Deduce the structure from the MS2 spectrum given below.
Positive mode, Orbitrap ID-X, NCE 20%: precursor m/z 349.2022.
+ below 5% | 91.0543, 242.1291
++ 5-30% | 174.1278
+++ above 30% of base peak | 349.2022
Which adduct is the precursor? [M+H]+. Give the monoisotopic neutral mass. 348.1950. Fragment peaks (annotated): 174.1278 C12H16N+. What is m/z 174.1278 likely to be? C12H16N+. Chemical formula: C21H24N4O. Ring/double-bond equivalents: 12. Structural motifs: amide, tertiary amine, benzene ring, pyridine, piperidine, imidazole. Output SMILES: Cc1ccn2cc(C(=O)NC3CCN(Cc4ccccc4)CC3)nc2c1.
